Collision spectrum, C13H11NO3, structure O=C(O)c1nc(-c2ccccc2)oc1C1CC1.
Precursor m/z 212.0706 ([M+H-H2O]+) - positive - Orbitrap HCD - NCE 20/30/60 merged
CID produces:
41.038	5
53.038	13
103.054	21
104.049	22
128.062	5
129.070	6
184.076	100
212.071	17
